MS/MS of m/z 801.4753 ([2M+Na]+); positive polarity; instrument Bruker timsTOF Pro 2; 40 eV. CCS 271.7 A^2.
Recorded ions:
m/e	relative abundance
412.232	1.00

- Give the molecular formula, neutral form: C20H31N5O3
- Can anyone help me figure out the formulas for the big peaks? 412.232 C20H31N5NaO3+
